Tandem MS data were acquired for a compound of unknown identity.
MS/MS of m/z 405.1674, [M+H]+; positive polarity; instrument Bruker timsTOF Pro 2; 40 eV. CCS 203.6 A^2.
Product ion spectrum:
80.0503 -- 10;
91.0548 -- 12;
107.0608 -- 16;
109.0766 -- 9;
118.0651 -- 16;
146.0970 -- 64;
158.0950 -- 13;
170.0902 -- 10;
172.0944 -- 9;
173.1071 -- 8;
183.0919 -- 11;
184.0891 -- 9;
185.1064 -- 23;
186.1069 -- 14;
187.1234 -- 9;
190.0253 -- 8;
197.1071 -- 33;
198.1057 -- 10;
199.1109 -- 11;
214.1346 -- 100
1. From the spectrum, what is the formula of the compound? C21H20N6O3
2. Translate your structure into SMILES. CCc1c(NCc2nc(-c3ccc([N+](=O)[O-])cc3)no2)cnn1-c1ccccc1C
